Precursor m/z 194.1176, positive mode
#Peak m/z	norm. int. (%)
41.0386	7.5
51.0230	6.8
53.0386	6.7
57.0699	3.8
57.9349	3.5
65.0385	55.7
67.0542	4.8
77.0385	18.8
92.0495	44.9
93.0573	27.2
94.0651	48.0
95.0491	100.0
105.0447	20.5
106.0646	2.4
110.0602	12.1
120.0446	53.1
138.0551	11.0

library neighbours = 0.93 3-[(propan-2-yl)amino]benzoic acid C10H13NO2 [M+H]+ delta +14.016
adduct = [M+H]+
candidate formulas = C11H15NO2 (+0.2 ppm), C6H16ClN5 (+4.7 ppm)
formula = C11H15NO2
smiles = CCCCOC(=O)c1ccc(N)cc1
name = Butyl 4-aminobenzoate
instrument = Orbitrap ID-X
collision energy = NCE 60%
